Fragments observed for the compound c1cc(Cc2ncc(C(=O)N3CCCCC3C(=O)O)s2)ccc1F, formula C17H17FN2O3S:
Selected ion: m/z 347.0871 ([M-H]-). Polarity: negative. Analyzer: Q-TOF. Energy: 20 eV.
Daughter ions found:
154.051 | 2 C7H8NO3-; 168.049 | 10; 192.029 | 13 C10H7FNS-; 194.052 | 3 C9H10N2OS-; 269.110 | 6
303.097 | 100 C16H16FN2OS-; 347.086 | 41 C17H16FN2O3S-
